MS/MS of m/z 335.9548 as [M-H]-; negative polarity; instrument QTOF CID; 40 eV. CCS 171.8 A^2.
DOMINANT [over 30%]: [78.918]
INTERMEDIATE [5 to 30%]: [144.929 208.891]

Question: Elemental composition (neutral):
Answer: C10H12BrNO5S
Question: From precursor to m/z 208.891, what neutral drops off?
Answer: C6H9NO2
Question: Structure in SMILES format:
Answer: CC1(C(=O)O)CCCN1S(=O)(=O)c1ccc(Br)o1
